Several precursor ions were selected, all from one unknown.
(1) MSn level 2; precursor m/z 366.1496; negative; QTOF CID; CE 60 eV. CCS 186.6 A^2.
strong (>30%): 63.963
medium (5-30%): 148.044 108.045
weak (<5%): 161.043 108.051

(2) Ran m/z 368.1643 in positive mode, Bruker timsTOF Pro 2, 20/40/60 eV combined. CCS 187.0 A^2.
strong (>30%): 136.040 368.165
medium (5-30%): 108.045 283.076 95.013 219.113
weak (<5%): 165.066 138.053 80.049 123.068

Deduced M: 367.1569 from 366.1496 as [M-H]-; 367.1570 from 368.1643 as [M+H]+.
Identify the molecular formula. C17H25N3O4S. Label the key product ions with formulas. from the [M-H]- precursor, 148.044 C5H10NO2S-; 108.045 C6H6NO-; 63.963 O2S-. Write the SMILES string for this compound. COc1ccc(C(=O)N2CCCC(S(=O)(=O)NC3CCCC3)C2)cn1.
